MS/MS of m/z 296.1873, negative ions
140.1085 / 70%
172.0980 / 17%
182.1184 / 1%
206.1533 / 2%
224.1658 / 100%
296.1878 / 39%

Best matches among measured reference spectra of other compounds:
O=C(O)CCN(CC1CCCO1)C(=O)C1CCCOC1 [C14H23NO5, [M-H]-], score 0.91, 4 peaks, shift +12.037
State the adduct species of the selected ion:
[M-H]-
Possible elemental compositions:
C9H27N7O2S (-0.4 ppm), C16H27NO4 (+1.9 ppm), C11H28ClN5O2 (+4.8 ppm), C10H28N5O3P (+5.4 ppm); 11 CHNOPSFCl formulas within 10 ppm
Give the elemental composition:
C16H27NO4
Exercise: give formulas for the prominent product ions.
224.1658 C13H22NO2-, 172.0980 C8H14NO3-, 140.1085 C8H14NO-
Assign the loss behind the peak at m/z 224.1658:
C3H4O2
Groups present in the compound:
carboxylic acid; amide
Assigned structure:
CC1CCCC(C(=O)N(CCC(=O)O)CC2CCCO2)C1
Instrument:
Bruker timsTOF Pro 2
Energy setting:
stepped 20/40/60 eV
Collision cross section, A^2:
178.0
